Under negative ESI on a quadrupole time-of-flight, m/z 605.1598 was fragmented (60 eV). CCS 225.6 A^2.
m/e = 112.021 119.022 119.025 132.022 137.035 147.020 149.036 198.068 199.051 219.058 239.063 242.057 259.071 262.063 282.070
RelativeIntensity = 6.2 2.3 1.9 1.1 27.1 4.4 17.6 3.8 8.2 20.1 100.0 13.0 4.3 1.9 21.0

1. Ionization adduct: [2M-H]-
2. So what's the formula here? C12H12F3N3O3
3. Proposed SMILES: C1C(C(N)=O)C(C(F)(F)F)CN1C(=O)c1cncc(O)c1
